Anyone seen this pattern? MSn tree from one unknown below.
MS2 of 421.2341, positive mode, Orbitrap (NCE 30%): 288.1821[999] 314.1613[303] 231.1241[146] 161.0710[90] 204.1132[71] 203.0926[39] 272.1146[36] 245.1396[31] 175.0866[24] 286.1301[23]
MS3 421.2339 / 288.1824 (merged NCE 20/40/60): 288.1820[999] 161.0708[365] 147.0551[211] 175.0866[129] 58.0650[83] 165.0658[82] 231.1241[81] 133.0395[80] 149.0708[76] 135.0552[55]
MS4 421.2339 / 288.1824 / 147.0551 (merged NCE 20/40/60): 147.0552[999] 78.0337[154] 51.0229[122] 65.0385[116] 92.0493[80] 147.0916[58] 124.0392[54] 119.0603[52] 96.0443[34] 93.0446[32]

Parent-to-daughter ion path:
C23H29N6O2+, minus C8H7NO gives C15H22N5O+, minus C7H15N3 gives C8H7N2O+
- Which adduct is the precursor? [M+H]+
- So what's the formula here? C23H28N6O2
- SMILES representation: c1cnc(N2CCCN(C(=O)NCc3ccccc3)CC2)c(-c2nc(C(C)C)no2)c1
- What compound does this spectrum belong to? N-BENZYL-4-{3-[3-(PROPAN-2-YL)-1,2,4-OXADIAZOL-5-YL]PYRIDIN-2-YL}-1,4-DIAZEPANE-1-CARBOXAMIDE
